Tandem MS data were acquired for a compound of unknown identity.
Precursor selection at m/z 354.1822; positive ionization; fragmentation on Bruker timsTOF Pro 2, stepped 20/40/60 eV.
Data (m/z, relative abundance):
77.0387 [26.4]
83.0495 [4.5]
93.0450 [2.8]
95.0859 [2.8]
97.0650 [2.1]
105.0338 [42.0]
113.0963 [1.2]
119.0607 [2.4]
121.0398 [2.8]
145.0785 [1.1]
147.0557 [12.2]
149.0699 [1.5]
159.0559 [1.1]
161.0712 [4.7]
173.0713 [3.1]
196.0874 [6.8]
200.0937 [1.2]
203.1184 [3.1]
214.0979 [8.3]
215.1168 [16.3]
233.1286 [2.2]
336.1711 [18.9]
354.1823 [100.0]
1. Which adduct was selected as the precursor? [M+H]+
2. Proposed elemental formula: C20H23N3O3
3. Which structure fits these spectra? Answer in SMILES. CC(C(=O)Nc1ccc(NC(=O)c2ccccc2)nc1)C1CCOCC1
4. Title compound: N-{5-[2-(oxan-4-yl)propanamido]pyridin-2-yl}benzamide
